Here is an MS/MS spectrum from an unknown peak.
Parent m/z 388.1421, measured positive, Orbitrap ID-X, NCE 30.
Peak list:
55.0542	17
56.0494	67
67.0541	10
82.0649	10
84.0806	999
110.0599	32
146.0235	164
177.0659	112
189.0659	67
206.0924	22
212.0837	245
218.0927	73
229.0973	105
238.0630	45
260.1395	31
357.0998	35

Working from [M+H]+: M = 388.1421 - 1.0073 = 387.1348 Da.
formula_candidates=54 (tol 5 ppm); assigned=C20H22ClN3O3; error=-0.4 ppm; rdbe=11
Can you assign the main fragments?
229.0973 C13H13N2O2+, loss of C7H10ClNO
218.0927 C11H12N3O2+, loss of C9H11ClO
212.0837 C11H15ClNO+, loss of C9H8N2O2
177.0659 C9H9N2O2+, loss of C11H14ClNO
146.0235 C8H4NO2+, loss of C12H19ClN2O
84.0806 C5H10N+, loss of C15H13ClN2O3; tetrahydropyridinium (piperidine type)
56.0494 C3H6N+, loss of C17H17ClN2O3
Fragmentation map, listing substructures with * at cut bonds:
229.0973 *C(=O)c1cccc(NC(=O)N2CCC(*)CC2)c1
212.0837 *N1CCC(Oc2ccccc2Cl)CC1
177.0659 *C(=O)Nc1cccc(C(=O)NC)c1
146.0235 *C(=O)Nc1cccc(C(*)=O)c1
Compound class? Benzene and substituted derivatives / N-phenylureas
We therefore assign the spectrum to CNC(=O)c1cccc(NC(=O)N2CCC(Oc3ccccc3Cl)CC2)c1, a compound of formula C20H22ClN3O3.
